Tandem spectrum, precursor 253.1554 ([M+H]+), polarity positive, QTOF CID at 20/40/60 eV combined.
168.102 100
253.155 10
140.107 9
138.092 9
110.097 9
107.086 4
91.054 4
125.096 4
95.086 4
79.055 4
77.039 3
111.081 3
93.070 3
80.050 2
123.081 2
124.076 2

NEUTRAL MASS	252.1474
FORMULA	C13H20N2O3
PRECURSOR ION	C13H21N2O3+
RDBE	5
GROUPS	amide; pyrrolidine
NAME	rac-2-[(3aR,6aS)-3,3-dimethyl-hexahydro-1H-furo[3,4-b]pyrrol-1-yl]-N-cyclopropyl-2-oxoacetamide
SMILES	CC1(C)CN(C(=O)C(=O)NC2CC2)C2COCC21
